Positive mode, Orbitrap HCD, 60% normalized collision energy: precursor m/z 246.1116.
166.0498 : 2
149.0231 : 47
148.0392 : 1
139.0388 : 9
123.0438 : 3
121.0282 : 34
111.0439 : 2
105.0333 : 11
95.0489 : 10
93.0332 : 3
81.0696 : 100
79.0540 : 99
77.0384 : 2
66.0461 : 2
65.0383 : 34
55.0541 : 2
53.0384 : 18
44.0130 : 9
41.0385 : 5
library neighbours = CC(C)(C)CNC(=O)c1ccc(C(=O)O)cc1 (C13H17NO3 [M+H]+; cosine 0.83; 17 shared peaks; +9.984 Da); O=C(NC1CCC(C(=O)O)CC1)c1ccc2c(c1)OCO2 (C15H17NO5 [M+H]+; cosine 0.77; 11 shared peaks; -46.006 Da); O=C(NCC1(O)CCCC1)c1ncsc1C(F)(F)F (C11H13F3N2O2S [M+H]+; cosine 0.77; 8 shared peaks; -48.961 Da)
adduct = [M+H]+
neutral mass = 245.1052
candidate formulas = C9H16ClN5O (-0.1 ppm), C12H17F2NS (-2.7 ppm), C7H12FN7O2 (+2.7 ppm), C14H15NO3 (-3.5 ppm), C6H17ClFN5O2 (-4.7 ppm); 7 CHNOPSFCl formulas within 5 ppm
formula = C14H15NO3
smiles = O=C(O)c1cccc(C(=O)NC2CC=CCC2)c1
